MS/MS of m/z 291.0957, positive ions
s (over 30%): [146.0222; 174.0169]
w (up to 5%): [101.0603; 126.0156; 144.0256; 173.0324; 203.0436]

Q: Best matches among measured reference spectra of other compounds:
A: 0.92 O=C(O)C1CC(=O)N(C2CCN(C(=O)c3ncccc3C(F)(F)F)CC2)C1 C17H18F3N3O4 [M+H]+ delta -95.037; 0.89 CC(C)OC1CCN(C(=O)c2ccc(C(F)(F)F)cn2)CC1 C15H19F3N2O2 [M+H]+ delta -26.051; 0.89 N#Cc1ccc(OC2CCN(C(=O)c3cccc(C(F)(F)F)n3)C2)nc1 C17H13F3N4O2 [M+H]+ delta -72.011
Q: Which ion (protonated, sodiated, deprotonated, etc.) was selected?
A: [M+H]+
Q: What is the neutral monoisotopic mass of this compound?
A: 290.0878
Q: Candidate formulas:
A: C12H13F3N2O3 (+2.1 ppm), C17H19ClS (-4.1 ppm), C10H10F4N6 (-6.5 ppm), C9H17F3N2O3S (-9.6 ppm); 43 CHNOPSFCl formulas within 10 ppm
Q: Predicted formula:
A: C12H13F3N2O3
Q: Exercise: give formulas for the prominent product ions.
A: 174.0169 C7H3F3NO+, 146.0222 C6H3F3N+
Q: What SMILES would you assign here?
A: O=C(NCC1COCCO1)c1ncccc1C(F)(F)F
Q: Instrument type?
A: Bruker timsTOF Pro 2
Q: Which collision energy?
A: 40 eV
Q: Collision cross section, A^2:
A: 155.1
